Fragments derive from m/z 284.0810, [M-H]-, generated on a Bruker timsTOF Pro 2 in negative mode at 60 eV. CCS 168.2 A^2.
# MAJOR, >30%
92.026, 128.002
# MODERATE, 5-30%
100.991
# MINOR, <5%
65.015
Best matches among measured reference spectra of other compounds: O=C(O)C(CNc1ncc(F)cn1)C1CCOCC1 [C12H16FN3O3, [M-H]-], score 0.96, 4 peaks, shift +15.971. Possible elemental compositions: C12H16ClN3O3 (+0.9 ppm), C8H17FN3O5P (-2.5 ppm), C11H21Cl2NO3 (-5.5 ppm); 29 CHNOPSFCl formulas within 10 ppm. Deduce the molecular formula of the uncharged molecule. C12H16ClN3O3. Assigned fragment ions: 128.002 C4H3ClN3-; 92.026 C4H2N3-. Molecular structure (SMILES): O=C(O)C(CNc1ncc(Cl)cn1)C1CCOCC1.
